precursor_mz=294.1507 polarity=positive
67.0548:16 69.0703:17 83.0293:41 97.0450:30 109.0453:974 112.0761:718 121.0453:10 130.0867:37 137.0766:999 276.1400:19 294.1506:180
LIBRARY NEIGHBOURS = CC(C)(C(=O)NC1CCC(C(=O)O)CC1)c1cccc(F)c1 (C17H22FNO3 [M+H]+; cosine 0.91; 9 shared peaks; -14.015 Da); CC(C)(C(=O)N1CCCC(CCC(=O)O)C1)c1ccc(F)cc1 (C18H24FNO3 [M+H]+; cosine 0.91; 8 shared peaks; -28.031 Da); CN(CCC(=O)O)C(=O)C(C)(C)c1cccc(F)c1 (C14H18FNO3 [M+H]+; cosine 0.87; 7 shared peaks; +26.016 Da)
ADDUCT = [M+H]+
CANDIDATE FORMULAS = C9H20FN7OS (+0.1 ppm), C16H20FNO3 (+2.4 ppm), C13H24FNO3S (-9.1 ppm); 19 CHNOPSFCl formulas within 10 ppm
FORMULA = C16H20FNO3
PRECURSOR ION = C16H21FNO3+
FRAGMENTS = 137.0766 C9H10F+, 130.0867 C6H12NO2+, 112.0761 C6H10NO+, 109.0453 C7H6F+
NAME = 3-[2-(3-fluorophenyl)-2-methylpropanamido]cyclopentane-1-carboxylic acid
SMILES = CC(C)(C(=O)NC1CCC(C(=O)O)C1)c1cccc(F)c1
INSTRUMENT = Bruker timsTOF Pro 2
COLLISION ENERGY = stepped 20/40/60 eV
CCS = 166.1
